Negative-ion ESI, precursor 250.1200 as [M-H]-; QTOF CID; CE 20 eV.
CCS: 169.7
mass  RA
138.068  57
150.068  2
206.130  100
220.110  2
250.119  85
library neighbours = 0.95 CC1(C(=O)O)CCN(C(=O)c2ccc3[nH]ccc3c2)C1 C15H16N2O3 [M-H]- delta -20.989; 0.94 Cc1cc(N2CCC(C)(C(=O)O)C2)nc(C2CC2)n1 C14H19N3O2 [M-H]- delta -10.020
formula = C12H17N3O3
fragments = 206.130 C11H16N3O-; 138.068 C6H8N3O-
rdbe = 6
smiles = Cc1c(C(=O)N2CCC(C)(C(=O)O)C2)cnn1C
